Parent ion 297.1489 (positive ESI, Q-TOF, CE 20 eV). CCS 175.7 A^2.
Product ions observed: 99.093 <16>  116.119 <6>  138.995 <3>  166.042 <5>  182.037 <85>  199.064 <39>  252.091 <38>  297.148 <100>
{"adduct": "[M+H]+", "formula": "C14H21ClN4O", "smiles": "CCNC(=NCCNC(=O)c1ccc(Cl)cc1)NCC"}
